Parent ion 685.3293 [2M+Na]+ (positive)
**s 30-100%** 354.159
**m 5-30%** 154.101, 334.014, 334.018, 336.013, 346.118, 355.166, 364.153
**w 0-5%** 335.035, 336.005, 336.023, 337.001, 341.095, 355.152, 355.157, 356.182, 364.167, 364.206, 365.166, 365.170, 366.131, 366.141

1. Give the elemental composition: C18H22FN3O2
2. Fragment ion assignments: 354.159 C18H22FN3NaO2+
3. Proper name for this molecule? N-[4-(3-fluorophenyl)oxan-4-yl]-1,3,5-trimethyl-1H-pyrazole-4-carboxamide
4. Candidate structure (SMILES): Cc1nn(C)c(C)c1C(=O)NC1(c2cccc(F)c2)CCOCC1
5. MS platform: Bruker timsTOF Pro 2
6. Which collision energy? 40 eV
7. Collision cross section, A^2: 247.1
